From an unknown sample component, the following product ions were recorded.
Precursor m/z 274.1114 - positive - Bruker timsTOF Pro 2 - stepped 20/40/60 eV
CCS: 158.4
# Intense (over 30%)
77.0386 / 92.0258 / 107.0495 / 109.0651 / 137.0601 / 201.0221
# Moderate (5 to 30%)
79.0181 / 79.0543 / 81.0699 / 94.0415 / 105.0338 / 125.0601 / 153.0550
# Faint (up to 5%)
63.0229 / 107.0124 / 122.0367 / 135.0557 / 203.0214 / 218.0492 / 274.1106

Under [M+H]+, neutral M equals 274.1114 - 1.0073 = 273.1041 Da.
Accurate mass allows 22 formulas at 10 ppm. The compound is C12H19NO4S (+2.4 ppm, 4 rings plus double bonds).
The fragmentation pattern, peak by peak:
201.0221 C8H9O4S+, loss of C4H11N
137.0601 C8H9O2+, loss of C4H11NO2S
125.0601 C7H9O2+, loss of C5H11NO2S
109.0651 C7H9O+, loss of C5H11NO3S
107.0495 C7H7O+, loss of C5H13NO3S
94.0415 C6H6O+, loss of C6H14NO3S
92.0258 C6H4O+, loss of C6H16NO3S
79.0543 C6H7+, loss of C6H13NO4S
77.0386 C6H5+, loss of C6H15NO4S; phenyl
Interpreted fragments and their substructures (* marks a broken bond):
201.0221 *S(=O)(=O)c1cc(OC)ccc1OC
137.0601 *c1cc(OC)ccc1OC
ID: COc1ccc(OC)c(S(=O)(=O)NCC(C)C)c1  FORMULA: C12H19NO4S
Be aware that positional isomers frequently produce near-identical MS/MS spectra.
